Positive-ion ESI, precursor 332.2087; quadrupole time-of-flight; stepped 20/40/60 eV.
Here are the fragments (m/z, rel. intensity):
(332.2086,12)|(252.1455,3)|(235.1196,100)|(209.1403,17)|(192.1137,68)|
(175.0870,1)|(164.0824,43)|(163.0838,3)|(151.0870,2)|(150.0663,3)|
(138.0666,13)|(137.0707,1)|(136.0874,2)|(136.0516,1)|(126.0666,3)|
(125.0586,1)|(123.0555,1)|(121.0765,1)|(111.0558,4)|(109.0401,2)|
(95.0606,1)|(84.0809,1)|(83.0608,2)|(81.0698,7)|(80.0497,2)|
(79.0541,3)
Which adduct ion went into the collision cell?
[M+H]+
Anyone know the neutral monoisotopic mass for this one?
331.2008
Formula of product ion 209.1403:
C10H17N4O+
Based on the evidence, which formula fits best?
C17H25N5O2
Functional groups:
urea; piperidine
2D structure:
Cn1ccnc(N2CCCC(NC(=O)NC3C=CCCC3)C2)c1=O
